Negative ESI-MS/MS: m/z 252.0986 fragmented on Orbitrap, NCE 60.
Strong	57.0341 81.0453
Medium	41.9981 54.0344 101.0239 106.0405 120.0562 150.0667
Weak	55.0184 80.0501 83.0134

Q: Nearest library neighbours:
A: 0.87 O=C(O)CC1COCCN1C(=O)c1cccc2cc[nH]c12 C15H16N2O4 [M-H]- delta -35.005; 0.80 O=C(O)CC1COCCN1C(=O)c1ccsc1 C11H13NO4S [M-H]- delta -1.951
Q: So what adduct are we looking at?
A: [M-H]-
Q: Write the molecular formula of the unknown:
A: C11H15N3O4
Q: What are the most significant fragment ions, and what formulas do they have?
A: 81.0453 C4H5N2-; 57.0341 C3H5O-; 41.9981 CNO-
Q: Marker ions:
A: 41.9981 = cyanate
Q: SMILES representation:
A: Cc1cn[nH]c1C(=O)N1CCOCC1CC(=O)O
